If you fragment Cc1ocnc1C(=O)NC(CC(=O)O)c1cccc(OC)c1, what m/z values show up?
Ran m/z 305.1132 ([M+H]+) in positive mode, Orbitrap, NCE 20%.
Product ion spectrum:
109.065 4
110.024 4
127.050 100
128.034 23
137.060 71
161.060 5
179.071 6
245.092 14
305.116 4
